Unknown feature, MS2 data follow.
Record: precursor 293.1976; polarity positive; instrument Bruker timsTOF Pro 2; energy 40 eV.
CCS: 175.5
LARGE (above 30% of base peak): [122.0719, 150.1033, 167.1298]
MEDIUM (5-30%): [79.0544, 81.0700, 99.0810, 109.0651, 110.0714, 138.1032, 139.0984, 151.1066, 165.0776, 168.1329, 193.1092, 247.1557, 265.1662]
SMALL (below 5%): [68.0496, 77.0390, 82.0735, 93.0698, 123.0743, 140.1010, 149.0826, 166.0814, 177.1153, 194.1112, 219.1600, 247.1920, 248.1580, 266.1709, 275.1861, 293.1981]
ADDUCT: [M+H]+
FRAGMENTS: 167.1298 C8H15N4+; 150.1033 C8H12N3+; 139.0984 C6H11N4+; 122.0719 C6H8N3+; 81.0700 C6H9+
FORMULA: C15H24N4O2
RDBE: 6
SMILES: Cn1c(CNC(=O)C2(O)CCCCC2)nnc1C1CCC1
